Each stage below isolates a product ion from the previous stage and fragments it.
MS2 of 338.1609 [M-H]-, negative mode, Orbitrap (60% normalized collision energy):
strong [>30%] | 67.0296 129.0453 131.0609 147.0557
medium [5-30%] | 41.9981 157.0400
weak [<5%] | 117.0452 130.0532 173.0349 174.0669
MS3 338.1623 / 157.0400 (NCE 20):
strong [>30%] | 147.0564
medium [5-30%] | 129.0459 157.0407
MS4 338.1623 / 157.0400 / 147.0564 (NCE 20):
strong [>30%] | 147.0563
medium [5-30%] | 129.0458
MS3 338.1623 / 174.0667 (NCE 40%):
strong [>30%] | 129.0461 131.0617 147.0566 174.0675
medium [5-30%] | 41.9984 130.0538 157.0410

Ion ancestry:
C18H20N5O2-, minus C9H15N3O gives C9H5N2O-
C18H20N5O2-, minus C9H12N2O gives C9H8N3O-
formula: C18H21N5O2
smiles: O=C(Cc1c[nH]c2cccnc12)NC1CC(Cn2cccn2)CC1O
